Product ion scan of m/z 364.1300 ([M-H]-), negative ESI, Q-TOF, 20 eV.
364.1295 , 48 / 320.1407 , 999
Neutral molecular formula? C20H19N3O4
Assigned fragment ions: 320.1407 C19H18N3O2-
Annotated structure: COC(=O)c1ccc(C=Cc2cc(C(=O)O)c3cnn(C(C)C)c3n2)cc1
